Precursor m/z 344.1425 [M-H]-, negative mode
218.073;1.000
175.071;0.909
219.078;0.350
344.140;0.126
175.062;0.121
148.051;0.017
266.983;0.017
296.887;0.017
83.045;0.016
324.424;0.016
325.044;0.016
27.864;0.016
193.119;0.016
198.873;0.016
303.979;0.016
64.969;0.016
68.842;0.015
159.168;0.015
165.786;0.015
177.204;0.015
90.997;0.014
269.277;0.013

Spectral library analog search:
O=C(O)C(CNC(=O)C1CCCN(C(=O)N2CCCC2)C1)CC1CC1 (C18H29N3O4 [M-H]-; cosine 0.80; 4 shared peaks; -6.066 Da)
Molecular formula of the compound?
C18H20FN3O3
SMILES:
Cn1nc(C(=O)NC2(CC(=O)O)CCCC2)cc1-c1ccc(F)cc1
Instrument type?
Bruker timsTOF Pro 2
Which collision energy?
40 eV
Collision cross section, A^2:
197.6
